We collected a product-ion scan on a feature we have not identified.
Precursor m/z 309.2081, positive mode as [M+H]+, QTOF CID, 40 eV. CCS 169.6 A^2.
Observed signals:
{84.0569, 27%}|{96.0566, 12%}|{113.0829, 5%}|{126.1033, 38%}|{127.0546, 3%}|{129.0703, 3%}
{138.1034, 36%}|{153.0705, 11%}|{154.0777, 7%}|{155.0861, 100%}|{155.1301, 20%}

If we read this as [M+H]+, the neutral should be 309.2081 - 1.0073 = 308.2008 Da.
Candidates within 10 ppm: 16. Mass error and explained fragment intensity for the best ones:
C16H25FN4O -1.4 ppm, 57%
C19H24N4 +2.4 ppm, 100%
C9H22F2N10 +3.7 ppm, 97%
C11H28N6O2S +4.5 ppm, 80%
C16H28N4S -8.6 ppm, 54%
Best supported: C19H24N4, mass error +2.4 ppm, RDBE 10.
Subformula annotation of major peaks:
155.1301 C7H15N4+, loss of C12H10
155.0861 C12H11+, loss of C7H14N4
153.0705 C12H9+, loss of C7H16N4
138.1034 C7H12N3+, loss of C12H13N
126.1033 C6H12N3+, loss of C13H13N
96.0566 C4H6N3+, loss of C15H19N
84.0569 C3H6N3+, loss of C16H19N
Fragment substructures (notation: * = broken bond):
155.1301 *NCc1nnc(C)n1CCC
155.0861 *C(C)c1ccc2ccccc2c1
153.0705 *C(C)c1ccc2ccccc2c1
138.1034 *Cc1nnc(C)n1CCC
Spectrum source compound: CCCn1c(C)nnc1CNC(C)c1ccc2ccccc2c1, C19H24N4.
